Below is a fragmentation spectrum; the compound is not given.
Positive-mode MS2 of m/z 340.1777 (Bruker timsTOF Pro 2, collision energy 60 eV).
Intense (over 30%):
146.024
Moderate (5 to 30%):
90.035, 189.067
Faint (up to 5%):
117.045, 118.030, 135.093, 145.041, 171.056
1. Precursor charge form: [M+H]+
2. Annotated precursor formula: C18H22N5O2+
3. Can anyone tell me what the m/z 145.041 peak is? C8H5N2O+
4. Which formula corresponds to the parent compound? C18H21N5O2
5. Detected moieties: alcohol; aniline nitrogen; benzene ring; piperidine; imidazole; pyrimidine
6. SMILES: O=c1c2ccccc2nc(N2CCC(c3ncc[nH]3)CC2)n1CCO
7. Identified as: 3-(2-hydroxyethyl)-2-[4-(1H-imidazol-2-yl)piperidin-1-yl]-3,4-dihydroquinazolin-4-one
